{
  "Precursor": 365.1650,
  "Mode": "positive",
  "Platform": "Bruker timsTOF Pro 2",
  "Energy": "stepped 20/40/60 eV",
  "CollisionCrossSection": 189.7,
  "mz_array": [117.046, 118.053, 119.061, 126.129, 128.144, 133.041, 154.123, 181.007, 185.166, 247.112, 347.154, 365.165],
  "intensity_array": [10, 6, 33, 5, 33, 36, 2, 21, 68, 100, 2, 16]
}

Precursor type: [M+H]+
Elemental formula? C17H24N4O3S
Propose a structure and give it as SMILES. CCCC1CCCN(C(=O)CNS(=O)(=O)c2c[nH]c3ncccc23)C1
